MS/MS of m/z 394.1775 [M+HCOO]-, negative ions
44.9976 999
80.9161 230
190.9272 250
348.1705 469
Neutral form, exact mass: 349.1790. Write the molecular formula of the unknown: C21H23N3O2. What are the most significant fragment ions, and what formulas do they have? 348.1705 C21H22N3O2-. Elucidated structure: CCn1cc(-c2ccc(OC)cc2)cc1C(=O)NC(C)c1cccnc1. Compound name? 1-ETHYL-4-(4-METHOXYPHENYL)-N-[1-(PYRIDIN-3-YL)ETHYL]-1H-PYRROLE-2-CARBOXAMIDE. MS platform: Orbitrap ID-X. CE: NCE 15%.
